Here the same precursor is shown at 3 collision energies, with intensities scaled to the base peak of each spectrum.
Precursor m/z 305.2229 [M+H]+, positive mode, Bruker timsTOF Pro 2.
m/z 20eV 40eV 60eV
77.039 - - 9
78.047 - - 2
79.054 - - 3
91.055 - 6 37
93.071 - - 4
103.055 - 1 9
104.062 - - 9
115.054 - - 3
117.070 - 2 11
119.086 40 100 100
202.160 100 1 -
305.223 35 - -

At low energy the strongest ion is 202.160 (C14H20N+), but at high energy 119.086 (C9H11+) outgrows it.
Annotate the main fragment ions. 202.160 C14H20N+; 119.086 C9H11+; 117.070 C9H9+; 91.055 C7H7+
Formula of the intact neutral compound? C18H28N2O2
Assigned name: 2-({1-[(2,6-dimethylphenyl)methyl]piperidin-4-yl}(ethyl)amino)acetic acid
2D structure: CCN(CC(=O)O)C1CCN(Cc2c(C)cccc2C)CC1
